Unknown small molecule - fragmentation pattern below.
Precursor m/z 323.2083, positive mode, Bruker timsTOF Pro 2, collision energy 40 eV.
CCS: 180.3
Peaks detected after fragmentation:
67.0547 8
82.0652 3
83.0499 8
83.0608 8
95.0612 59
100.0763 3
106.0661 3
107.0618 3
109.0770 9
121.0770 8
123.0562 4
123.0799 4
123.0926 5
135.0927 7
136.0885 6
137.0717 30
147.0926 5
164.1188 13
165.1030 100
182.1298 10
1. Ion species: [M+H]+
2. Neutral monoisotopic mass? 322.2005
3. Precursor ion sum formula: C16H27N4O3+
4. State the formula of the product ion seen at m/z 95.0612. C5H7N2+
5. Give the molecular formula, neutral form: C16H26N4O3
6. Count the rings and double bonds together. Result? 6
7. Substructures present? methoxy; urea; pyrazole
8. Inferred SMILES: COCC(NC(=O)NC1CCCOC1c1cnn(C)c1)C1CC1
